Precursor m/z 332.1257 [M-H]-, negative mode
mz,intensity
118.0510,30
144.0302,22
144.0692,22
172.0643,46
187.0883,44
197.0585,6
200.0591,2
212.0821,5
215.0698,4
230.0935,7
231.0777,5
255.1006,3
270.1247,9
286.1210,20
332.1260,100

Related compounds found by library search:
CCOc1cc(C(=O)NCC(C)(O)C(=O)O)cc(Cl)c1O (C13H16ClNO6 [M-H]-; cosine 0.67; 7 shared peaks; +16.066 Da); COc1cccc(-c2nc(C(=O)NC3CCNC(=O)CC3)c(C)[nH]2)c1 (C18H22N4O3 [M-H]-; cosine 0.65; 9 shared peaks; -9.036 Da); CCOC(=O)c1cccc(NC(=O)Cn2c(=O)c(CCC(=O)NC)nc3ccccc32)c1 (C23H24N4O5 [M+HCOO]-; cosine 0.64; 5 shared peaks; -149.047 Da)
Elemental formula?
C16H19N3O5
Main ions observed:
286.1210 C15H16N3O3-; 270.1247 C15H16N3O2-; 230.0935 C12H12N3O2-; 187.0883 C11H11N2O-; 172.0643 C10H8N2O-; 144.0692 C9H8N2-; 144.0302 C5H6NO4-; 118.0510 C4H8NO3-
What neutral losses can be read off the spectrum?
CH2O2 (formic acid (or H2O + CO)) to 286.1210
Unsaturation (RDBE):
9
Structure, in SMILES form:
COc1cccc(-c2nc(C(=O)NCC(C)(O)C(=O)O)c(C)[nH]2)c1
Instrument:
Bruker timsTOF Pro 2
Collision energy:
stepped 20/40/60 eV
Collision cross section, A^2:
175.9
